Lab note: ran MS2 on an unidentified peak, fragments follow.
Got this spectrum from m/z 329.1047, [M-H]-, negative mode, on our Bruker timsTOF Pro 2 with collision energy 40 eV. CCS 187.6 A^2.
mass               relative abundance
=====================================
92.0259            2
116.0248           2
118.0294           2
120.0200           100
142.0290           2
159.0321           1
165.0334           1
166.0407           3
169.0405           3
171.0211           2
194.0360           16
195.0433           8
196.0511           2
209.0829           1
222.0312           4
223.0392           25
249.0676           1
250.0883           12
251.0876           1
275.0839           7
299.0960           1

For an [M-H]- ion, the uncharged species has mass 329.1047 + 1.0073 = 330.1120 Da.
Taking C19H14N4O2 from the 66 candidates at 10 ppm (+0.9 ppm error, RDBE 15).
Annotated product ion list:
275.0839 C17H11N2O2-, loss of C2H2N2
223.0392 C12H5N3O2-, loss of C7H8N
222.0312 C12H4N3O2-, loss of C7H9N
195.0433 C13H7O2-, loss of C6H6N4
194.0360 C11H4N3O-, loss of C8H9NO
120.0200 C5H2N3O-, loss of C14H11NO
Annotated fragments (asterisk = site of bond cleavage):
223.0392 *C(=O)c1cccc(Oc2cnc(C#N)cn2)c1
222.0312 *C(=O)c1cccc(Oc2cnc(C#N)cn2)c1
194.0360 *c1cccc(Oc2cnc(C#N)cn2)c1
120.0200 *Oc1cnc(C#N)cn1
Formula C19H14N4O2 - structure Cc1ccc(NC(=O)c2cccc(Oc3cnc(C#N)cn3)c2)cc1.
